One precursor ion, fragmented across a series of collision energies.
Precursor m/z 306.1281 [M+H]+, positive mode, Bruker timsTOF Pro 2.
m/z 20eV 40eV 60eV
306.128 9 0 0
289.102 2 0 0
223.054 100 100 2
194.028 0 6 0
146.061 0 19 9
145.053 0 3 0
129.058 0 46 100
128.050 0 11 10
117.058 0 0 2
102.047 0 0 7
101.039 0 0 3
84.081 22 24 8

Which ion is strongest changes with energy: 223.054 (C10H11N2O2S+) at the low end, 129.058 (C9H7N+) at the high end.
{"fragments": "223.054 C10H11N2O2S+, 129.058 C9H7N+, 128.050 C9H6N+, 84.081 C5H10N+", "formula": "C15H19N3O2S", "smiles": "c1nccc2c(S(=O)(=O)N(C)C3(CN)CCC3)cccc12"}
